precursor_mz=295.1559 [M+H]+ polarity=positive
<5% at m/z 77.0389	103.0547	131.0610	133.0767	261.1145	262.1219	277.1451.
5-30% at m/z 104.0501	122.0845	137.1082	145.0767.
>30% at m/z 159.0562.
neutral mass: 294.1481
candidate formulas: C17H18N4O (+1.9 ppm), C16H22O5 (+6.5 ppm), C14H22N4OS (-9.5 ppm); 22 CHNOPSFCl formulas within 10 ppm
formula: C17H18N4O
fragments: 262.1219 C16H14N4+; 159.0562 C9H7N2O+; 145.0767 C9H9N2+; 137.1082 C8H13N2+; 131.0610 C8H7N2+; 122.0845 C7H10N2+; 104.0501 C7H6N+
smiles: Cc1ccc2[nH]nc(C(=O)Nc3ccccc3N(C)C)c2c1
instrument: Bruker timsTOF Pro 2
collision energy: 40 eV
ccs: 171.6
